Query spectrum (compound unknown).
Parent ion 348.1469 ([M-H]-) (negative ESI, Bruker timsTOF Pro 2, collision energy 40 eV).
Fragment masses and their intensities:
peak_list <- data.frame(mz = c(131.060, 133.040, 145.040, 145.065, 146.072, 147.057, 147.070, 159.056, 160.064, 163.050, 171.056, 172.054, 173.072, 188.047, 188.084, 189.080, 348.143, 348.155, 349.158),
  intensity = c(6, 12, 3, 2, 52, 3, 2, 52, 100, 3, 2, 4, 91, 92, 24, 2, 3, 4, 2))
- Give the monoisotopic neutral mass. 349.1539
- Elemental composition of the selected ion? C19H18N5O2-
- Determine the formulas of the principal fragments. 188.084 C10H10N3O-; 173.072 C10H9N2O-; 172.054 C9H6N3O-; 159.056 C9H7N2O-; 147.057 C8H7N2O-; 146.072 C8H8N3-; 133.040 C7H5N2O-; 131.060 C8H7N2-
- m/z 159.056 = C9H7N2O-
- Neutral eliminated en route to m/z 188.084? C9H8N2O
- Formula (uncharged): C19H19N5O2
- Hydrogen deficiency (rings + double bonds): 13
- Which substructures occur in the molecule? nitrile, pyridine
- Structure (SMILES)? Cc1ccc(-c2noc(CCc3c(C)[nH]c(=O)c(C#N)c3C)n2)nc1C
